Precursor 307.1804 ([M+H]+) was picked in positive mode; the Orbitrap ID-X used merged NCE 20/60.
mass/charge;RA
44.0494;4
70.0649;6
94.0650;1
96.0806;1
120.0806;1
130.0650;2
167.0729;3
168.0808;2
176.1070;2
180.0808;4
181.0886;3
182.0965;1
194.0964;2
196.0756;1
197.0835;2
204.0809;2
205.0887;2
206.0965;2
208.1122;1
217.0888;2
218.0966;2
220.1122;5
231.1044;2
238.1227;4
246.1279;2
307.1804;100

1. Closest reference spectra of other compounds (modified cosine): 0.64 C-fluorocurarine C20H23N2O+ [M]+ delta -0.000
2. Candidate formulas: C20H22N2O (-0.3 ppm), C12H24ClFN6 (-1.2 ppm), C7H21F3N8O2 (-2.7 ppm), C15H22F4N2 (+4.0 ppm), C13H19FN8 (+4.7 ppm); 9 CHNOPSFCl formulas within 5 ppm
3. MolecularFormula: C20H22N2O
4. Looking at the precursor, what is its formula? C20H23N2O+
5. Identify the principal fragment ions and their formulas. 238.1227 C16H16NO+, 220.1122 C16H14N+, 181.0886 C13H11N+, 180.0808 C13H10N+, 44.0494 C2H6N+
6. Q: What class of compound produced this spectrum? Indoles
7. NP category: Alkaloids > Tryptophan alkaloids
8. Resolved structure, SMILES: C=CC12CN(C)C3CC14C(=Nc1ccccc14)C1CC2C3CO1
9. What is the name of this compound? Koumine
10. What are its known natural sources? Gelsemium elegans
